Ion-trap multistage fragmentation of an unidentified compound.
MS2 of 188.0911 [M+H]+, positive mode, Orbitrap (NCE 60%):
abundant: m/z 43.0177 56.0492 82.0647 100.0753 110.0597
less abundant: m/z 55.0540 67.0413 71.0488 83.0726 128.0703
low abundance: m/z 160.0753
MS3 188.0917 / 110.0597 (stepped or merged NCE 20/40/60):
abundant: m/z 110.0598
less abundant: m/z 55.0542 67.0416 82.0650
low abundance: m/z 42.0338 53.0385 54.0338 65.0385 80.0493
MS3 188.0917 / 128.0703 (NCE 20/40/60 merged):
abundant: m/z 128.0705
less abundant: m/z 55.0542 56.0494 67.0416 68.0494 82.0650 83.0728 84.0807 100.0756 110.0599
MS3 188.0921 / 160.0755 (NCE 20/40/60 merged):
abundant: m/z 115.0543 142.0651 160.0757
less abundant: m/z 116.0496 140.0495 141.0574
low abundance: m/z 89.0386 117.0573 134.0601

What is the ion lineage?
C8H14NO4+, minus C2H6O3 gives C6H8NO+
C8H14NO4+, minus C2H4O2 gives C6H10NO2+
Formula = C8H13NO4
Name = 1-acetyl-3-hydroxypiperidine-3-carboxylic acid
Smiles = CC(=O)N1CCCC(O)(C(=O)O)C1
